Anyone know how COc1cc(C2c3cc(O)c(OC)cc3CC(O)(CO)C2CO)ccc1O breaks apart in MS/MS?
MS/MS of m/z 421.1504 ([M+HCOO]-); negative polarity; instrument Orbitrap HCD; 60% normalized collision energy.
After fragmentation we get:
| m/z | rel. int. | ion |
|---|---|---|
| 44.9980 | 100 |  |
| 73.0294 | 12 | C3H5O2- |
| 108.0217 | 19 | C6H4O2- |
| 109.0295 | 26 | C6H5O2- |
| 175.0400 | 11 | C10H7O3- |
| 188.0478 | 12 | C11H8O3- |
| 189.0555 | 35 | C11H9O3- |
| 203.0712 | 35 | C12H11O3- |
| 241.0500 | 52 | C14H9O4- |
| 242.0579 | 16 | C14H10O4- |
| 255.0656 | 19 | C15H11O4- |
| 256.0731 | 31 | C15H12O4- |
| 257.0811 | 50 | C15H13O4- |
| 283.0967 | 9 | C17H15O4- |
| 297.0756 | 28 | C17H13O5- |
| 311.0915 | 16 | C18H15O5- |
